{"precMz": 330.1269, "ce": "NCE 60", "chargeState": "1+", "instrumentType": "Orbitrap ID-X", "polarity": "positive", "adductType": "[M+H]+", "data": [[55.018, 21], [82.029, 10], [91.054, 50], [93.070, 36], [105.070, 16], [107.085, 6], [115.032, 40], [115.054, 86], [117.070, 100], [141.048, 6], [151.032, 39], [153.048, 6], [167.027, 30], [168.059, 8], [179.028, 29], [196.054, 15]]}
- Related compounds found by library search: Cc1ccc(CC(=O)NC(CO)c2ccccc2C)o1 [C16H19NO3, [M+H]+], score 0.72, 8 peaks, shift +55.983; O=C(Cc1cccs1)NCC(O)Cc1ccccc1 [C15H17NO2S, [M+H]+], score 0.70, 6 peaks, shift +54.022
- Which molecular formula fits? C17H19N3O2S
- Predicted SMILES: Cc1cn2c(=O)cc(CNC(CO)c3ccccc3C)nc2s1
